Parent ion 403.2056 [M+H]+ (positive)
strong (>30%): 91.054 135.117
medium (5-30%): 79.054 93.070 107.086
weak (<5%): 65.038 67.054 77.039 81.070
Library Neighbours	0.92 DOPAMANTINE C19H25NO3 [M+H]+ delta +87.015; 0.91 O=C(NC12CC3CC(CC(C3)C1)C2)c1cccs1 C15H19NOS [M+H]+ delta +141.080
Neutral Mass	402.1977
Candidate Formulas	C22H30N2O3S (+1.5 ppm), C25H26F4 (+3.1 ppm), C19H29ClF2N4O (-3.7 ppm), C24H31ClO3 (+5.3 ppm); 97 CHNOPSFCl formulas within 10 ppm
Formula	C22H30N2O3S
Diagnostic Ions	91.054 = benzyl/tropylium, 77.039 = phenyl
Smiles	C1C2CC3CC1CC(C(=O)N1CCN(S(=O)(=O)Cc4ccccc4)CC1)(C2)C3
Instrument	Bruker timsTOF Pro 2
Collision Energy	60 eV
Ccs	195.8
